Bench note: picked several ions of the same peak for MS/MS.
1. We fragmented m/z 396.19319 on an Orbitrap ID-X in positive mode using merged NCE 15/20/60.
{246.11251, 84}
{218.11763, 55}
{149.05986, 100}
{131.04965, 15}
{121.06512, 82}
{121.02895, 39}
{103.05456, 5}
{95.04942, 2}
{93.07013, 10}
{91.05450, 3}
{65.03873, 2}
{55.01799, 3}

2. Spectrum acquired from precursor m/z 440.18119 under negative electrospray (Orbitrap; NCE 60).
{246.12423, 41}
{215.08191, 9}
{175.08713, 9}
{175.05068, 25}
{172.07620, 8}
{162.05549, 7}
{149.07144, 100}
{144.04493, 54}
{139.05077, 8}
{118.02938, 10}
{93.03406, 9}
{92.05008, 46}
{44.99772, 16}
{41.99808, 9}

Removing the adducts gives 395.1859 from 396.19319 as [M+H]+; 395.1830 from 440.18119 as [M+HCOO]-.
Formula	C22H25N3O4
Fragments	from the [M+HCOO]- precursor, 246.12423 C13H16N3O2-, 175.05068 C9H7N2O2-, 149.07144 C8H9N2O-, 144.04493 C9H6NO-, 92.05008 C6H6N-
Smiles	CCOc1ccccc1C(=O)N1CCCC1C(=O)Nc1cccc(C(=O)NC)c1
